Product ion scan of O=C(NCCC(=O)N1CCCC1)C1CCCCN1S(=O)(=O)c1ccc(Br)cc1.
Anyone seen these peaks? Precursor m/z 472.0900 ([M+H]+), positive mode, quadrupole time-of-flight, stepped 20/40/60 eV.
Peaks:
(72.081; 25)|(154.950; 41)|(218.911; 32)|(301.984; 100)|(472.092; 57).
Collision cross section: 203.4
